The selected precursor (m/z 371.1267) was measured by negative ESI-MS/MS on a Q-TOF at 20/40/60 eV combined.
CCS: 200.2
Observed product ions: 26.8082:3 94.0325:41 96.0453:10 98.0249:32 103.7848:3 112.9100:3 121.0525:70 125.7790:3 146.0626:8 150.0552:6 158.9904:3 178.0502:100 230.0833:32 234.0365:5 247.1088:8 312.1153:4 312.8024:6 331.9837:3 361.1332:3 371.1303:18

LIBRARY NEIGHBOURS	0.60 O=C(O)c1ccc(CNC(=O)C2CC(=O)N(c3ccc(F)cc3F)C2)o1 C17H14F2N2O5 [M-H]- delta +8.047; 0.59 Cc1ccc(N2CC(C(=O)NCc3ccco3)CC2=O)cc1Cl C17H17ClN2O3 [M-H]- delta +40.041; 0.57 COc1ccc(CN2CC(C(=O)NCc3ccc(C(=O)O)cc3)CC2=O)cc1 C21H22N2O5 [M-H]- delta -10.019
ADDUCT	[M-H]-
CANDIDATE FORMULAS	C12H20F4N6OS (-4.2 ppm), C19H20N2O6 (+4.9 ppm), C15H14F2N10 (-8.4 ppm); 107 CHNOPSFCl formulas within 10 ppm
FORMULA	C19H20N2O6
FRAGMENTS	230.0833 C13H12NO3-, 98.0249 C4H4NO2-, 94.0325 C5H4NO-
SMILES	COc1ccc(C)cc1N1CC(C(=O)NCc2ccc(C(=O)O)o2)CC1=O
